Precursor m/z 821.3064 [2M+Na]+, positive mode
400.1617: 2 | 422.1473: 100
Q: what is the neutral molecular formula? C24H21N3O3. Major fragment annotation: 422.1473 C24H21N3NaO3+. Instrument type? Bruker timsTOF Pro 2. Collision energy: 20 eV. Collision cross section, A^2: 277.3.
